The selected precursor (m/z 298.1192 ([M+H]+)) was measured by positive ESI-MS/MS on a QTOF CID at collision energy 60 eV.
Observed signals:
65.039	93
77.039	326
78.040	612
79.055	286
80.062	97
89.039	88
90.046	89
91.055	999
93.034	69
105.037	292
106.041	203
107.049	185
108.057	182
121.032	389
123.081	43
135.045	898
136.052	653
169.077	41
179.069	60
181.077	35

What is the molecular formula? C16H15N3O3
In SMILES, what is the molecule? COc1ccc(-c2nc(-c3ccccn3)no2)c(C)c1OC
